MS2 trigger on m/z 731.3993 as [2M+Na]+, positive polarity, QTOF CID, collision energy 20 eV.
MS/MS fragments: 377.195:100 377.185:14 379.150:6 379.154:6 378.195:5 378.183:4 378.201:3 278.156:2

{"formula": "C20H26N4O2"}
